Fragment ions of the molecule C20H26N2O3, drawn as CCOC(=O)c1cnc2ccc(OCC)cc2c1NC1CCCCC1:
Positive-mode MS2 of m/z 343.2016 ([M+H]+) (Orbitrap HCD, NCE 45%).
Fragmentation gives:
#m/z;rel. int.
187.0502;3
205.0608;6
215.0814;68
233.0920;100
261.1233;29
297.1597;3
315.1703;10
343.2011;11
